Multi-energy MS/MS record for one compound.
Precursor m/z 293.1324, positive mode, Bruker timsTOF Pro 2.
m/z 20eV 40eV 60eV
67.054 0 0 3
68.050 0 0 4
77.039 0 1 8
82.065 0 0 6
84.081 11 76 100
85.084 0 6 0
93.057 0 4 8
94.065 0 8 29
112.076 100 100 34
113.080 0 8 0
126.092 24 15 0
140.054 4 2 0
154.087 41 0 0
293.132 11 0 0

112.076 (C6H10NO+) dominates at low energy and 84.081 (C5H10N+) at high energy.
1. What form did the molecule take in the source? [M+H]+
2. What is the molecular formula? C15H20N2O2S
3. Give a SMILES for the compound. S(C)c1ccccc1NC(=O)C1CCN(C(C)=O)CC1
